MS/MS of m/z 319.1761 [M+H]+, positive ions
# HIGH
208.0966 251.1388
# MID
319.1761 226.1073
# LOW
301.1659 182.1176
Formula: C16H22N4O3
Fragments: 251.1388 C13H19N2O3+; 208.0966 C11H14NO3+
Smiles: COCCn1c(C)cc(C)c(C(=O)NCCn2cccn2)c1=O
Instrument: Orbitrap ID-X
Collision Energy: NCE 20
